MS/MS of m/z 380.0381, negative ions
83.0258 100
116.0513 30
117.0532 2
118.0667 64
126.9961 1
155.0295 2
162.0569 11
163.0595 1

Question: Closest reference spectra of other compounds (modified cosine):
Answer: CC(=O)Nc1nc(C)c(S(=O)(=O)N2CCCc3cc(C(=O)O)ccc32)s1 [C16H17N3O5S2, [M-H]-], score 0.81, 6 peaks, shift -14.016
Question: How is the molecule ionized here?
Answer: [M-H]-
Question: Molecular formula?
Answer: C15H15N3O5S2
Question: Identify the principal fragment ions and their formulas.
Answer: 162.0569 C9H8NO2-, 118.0667 C8H8N-, 116.0513 C8H6N-
Question: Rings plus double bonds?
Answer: 10
Question: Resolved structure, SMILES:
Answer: CC(=O)Nc1nc(C)c(S(=O)(=O)N2CCc3cccc(C(=O)O)c32)s1
Question: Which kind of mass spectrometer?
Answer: Bruker timsTOF Pro 2
Question: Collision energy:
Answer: 60 eV
Question: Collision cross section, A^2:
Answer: 178.5
